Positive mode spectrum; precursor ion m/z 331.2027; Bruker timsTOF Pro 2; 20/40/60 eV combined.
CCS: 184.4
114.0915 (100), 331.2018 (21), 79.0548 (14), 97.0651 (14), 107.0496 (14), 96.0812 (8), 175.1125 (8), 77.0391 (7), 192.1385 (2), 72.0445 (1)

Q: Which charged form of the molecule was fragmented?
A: [M+H]+
Q: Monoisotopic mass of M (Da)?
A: 330.1943
Q: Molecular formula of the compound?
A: C19H26N2O3
Q: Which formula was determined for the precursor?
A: C19H27N2O3+
Q: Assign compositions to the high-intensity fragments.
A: 175.1125 C12H15O+; 114.0915 C6H12NO+; 107.0496 C7H7O+; 97.0651 C6H9O+; 96.0812 C6H10N+; 79.0548 C6H7+; 77.0391 C6H5+
Q: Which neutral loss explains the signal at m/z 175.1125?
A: C7H12N2O2
Q: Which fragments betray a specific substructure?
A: 77.0391 = phenyl
Q: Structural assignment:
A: O=C(NCc1cccc(OC2CCCC2)c1)NC1CC2CCC1O2
